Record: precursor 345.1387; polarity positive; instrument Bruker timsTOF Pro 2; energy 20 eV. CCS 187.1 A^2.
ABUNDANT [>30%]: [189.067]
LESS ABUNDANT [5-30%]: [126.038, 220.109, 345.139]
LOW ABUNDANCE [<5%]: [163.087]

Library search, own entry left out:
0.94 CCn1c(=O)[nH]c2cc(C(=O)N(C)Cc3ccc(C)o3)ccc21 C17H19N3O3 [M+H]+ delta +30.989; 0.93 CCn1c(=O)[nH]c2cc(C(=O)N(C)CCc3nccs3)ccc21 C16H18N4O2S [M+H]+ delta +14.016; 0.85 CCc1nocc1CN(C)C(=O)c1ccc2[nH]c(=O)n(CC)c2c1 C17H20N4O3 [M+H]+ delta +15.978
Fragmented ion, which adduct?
[M+H]+
So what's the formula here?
C17H20N4O2S
Assign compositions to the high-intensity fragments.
220.109 C11H14N3O2+; 189.067 C10H9N2O2+; 126.038 C6H8NS+
Which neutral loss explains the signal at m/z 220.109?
C6H7NS
Calculate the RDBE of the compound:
10
Functional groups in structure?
amide; benzene ring; imidazole; thiazole
Enter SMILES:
CCn1c(=O)[nH]c2cc(C(=O)N(C)CCc3nc(C)cs3)ccc21
Name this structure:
1-ethyl-N-methyl-N-[2-(4-methyl-1,3-thiazol-2-yl)ethyl]-2-oxo-2,3-dihydro-1H-1,3-benzodiazole-5-carboxamide
